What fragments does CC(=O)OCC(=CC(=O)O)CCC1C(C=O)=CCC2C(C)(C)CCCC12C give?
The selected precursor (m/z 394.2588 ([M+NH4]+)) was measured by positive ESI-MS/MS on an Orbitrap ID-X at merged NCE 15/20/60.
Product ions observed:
strong (>30%): 317.211 [C20H29O3+]
medium (5-30%): 377.232 [C22H33O5+] 95.085 [C7H11+] 81.069 [C6H9+] 69.070 [C5H9+]
weak (<5%): 359.221 [C22H31O4+] 299.201 [C20H27O2+] 195.123 157.101 [C12H13+] 147.080 [C10H11O+] 145.101 [C11H13+] 131.085 [C10H11+] 123.116 [C9H15+] 119.085 [C9H11+] 109.101 [C8H13+] 105.069 [C8H9+]
